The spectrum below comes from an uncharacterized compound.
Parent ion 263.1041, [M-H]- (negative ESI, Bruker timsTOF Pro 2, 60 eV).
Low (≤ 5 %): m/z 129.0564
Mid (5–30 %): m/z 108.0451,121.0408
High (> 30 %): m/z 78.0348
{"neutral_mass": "264.1110", "precursor_ion": "C13H15N2O4-", "fragments": "129.0564 C6H9O3-, 121.0408 C6H5N2O-, 108.0451 C6H6NO-, 78.0348 C5H4N-", "formula": "C13H16N2O4", "rdbe": "7", "groups": "carboxylic acid; amide; pyridine", "smiles": "O=C(NCC1(C(=O)O)CCOCC1)c1ccncc1"}
